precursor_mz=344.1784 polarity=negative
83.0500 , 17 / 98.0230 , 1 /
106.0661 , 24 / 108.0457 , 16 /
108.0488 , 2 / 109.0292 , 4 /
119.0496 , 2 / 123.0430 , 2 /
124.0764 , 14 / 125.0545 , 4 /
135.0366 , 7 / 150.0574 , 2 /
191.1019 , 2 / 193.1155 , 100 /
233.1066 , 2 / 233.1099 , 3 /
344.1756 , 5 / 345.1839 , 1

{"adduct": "[M-H]-", "formula": "C19H24FN3O2", "smiles": "Cc1noc(C)c1CCC(=O)Nc1cc(F)ccc1N1CCCCC1", "name": "3-(3,5-dimethyl-1,2-oxazol-4-yl)-N-[5-fluoro-2-(piperidin-1-yl)phenyl]propanamide", "instrument": "Bruker timsTOF Pro 2", "collision_energy": "40 eV", "ccs": "182.4"}
